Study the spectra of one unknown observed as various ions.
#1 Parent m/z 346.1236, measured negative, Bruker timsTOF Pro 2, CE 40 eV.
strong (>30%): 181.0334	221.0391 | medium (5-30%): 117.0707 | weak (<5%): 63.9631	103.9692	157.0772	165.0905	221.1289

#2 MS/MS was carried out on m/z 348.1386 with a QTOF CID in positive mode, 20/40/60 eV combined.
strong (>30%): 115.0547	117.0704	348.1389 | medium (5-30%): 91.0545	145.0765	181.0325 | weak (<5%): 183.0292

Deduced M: 347.1309 from 346.1236 as [M-H]-; 347.1313 from 348.1386 as [M+H]+.
Formula: C17H21N3O3S
Fragments: from the [M-H]- precursor, 181.0334 C9H9O2S-; 117.0707 C9H9-
Smiles: O=S(=O)(Nc1nnc(CC2CCCC2)o1)c1ccc2c(c1)CCC2
